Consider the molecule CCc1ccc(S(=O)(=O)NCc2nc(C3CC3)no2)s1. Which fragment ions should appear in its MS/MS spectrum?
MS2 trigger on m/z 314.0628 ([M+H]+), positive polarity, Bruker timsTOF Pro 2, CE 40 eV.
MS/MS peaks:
65.039	2
67.054	12
77.039	31
78.046	13
99.027	100
101.022	5
111.027	16
127.022	39
174.989	46
176.986	4
